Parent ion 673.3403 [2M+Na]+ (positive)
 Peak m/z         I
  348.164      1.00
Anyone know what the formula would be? C14H23N5O4
rdbe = 6
Which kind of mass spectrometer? Bruker timsTOF Pro 2
Which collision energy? 20/40/60 eV combined
Collision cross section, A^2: 241.4
